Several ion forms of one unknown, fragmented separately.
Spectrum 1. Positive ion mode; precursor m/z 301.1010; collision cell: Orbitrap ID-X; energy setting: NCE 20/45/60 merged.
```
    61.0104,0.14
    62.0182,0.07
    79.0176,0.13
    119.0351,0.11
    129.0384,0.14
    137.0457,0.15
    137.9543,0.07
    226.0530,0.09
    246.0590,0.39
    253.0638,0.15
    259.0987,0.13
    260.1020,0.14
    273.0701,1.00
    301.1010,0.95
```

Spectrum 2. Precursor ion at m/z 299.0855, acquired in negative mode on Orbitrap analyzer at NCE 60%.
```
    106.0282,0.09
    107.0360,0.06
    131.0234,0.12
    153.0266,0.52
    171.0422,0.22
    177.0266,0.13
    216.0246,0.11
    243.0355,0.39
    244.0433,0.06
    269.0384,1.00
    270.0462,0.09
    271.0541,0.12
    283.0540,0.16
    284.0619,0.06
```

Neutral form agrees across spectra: 300.0937 from 301.1010 as [M+H]+; 300.0928 from 299.0855 as [M-H]-.
Q: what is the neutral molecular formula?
C14H10F2N6
What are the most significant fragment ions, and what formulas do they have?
from the [M-H]- precursor, 283.0540 C13H5F2N6-; 271.0541 C12H5F2N6-; 269.0384 C12H3F2N6-; 243.0355 C11H3F2N5-; 171.0422 C7H3N6-
Is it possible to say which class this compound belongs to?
Purines and purine derivatives
Which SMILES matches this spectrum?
CCn1cnc2c(Nc3cc(F)cc(F)c3)nc(C#N)nc21
Proper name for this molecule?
Cruzain-IN-1
